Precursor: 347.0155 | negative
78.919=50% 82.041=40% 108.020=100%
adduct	[M-H]-
formula	C14H13BrN4O2
fragments	108.020 C4H2N3O-, 82.041 C3H4N3-, 78.919 Br-
diagnostic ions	78.919 = bromide
smiles	O=C(Nc1cc[nH]n1)C1CCN(c2ccccc2Br)C1=O
instrument	Bruker timsTOF Pro 2
collision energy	40 eV
ccs	171.3
